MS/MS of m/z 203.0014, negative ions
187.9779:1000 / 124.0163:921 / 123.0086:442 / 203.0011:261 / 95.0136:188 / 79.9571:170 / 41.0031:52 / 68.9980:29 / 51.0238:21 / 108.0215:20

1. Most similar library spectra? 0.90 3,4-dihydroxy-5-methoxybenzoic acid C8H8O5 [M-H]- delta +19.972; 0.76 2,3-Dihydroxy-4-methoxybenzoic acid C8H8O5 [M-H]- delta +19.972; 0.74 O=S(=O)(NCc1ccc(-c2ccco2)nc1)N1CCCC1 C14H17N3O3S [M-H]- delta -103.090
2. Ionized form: [M-H]-
3. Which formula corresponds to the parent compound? C7H8O5S
4. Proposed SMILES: COc1cc(S(=O)(=O)O)ccc1O
5. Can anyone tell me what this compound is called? 4-hydroxy-3-methoxybenzenesulfonic acid
6. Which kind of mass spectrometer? Orbitrap ID-X, MSn scans merged into one pseudo-MS2
7. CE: merged NCE 20/30/40/60
